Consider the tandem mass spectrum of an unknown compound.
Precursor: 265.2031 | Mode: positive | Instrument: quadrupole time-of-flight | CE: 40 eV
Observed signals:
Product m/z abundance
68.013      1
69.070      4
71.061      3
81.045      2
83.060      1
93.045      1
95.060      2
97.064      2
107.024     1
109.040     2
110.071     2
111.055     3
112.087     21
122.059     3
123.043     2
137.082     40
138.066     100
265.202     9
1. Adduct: [M+H]+
2. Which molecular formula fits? C14H24N4O
3. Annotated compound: 5-amino-N-[(2,2-dimethylcyclopentyl)methyl]-1,3-dimethyl-1H-pyrazole-4-carboxamide
4. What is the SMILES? Cc1nn(C)c(N)c1C(=O)NCC1CCCC1(C)C
